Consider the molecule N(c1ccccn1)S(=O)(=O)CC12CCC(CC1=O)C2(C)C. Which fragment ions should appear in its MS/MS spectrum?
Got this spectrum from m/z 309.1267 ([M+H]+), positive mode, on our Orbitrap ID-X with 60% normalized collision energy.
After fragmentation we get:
43.0177 14 C2H3O+
67.0539 49 C5H7+
70.9947 8
79.0539 10 C6H7+
81.0696 93 C6H9+
91.0540 12 C7H7+
93.0696 33 C7H9+
95.0490 10 C6H7O+
95.0601 33 C5H7N2+
95.0853 8 C7H11+
105.0697 15 C8H9+
107.0854 28 C8H11+
109.1010 100 C8H13+
123.1167 16 C9H15+
133.1012 10 C10H13+
159.0917 9
